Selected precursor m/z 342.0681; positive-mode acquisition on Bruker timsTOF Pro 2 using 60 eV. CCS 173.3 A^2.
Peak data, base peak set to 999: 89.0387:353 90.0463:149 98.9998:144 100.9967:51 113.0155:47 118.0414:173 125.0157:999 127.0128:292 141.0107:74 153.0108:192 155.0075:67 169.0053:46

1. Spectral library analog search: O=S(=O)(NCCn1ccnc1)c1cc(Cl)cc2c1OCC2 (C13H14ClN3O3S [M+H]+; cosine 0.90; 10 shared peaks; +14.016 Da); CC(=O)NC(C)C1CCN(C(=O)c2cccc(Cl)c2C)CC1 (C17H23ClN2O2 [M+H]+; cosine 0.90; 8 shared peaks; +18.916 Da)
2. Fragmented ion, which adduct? [M+H]+
3. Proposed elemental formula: C14H16ClN3O3S
4. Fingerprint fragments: 125.0157 = chlorobenzyl
5. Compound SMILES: CN(CCn1cccn1)S(=O)(=O)c1cc(Cl)cc2c1OCC2
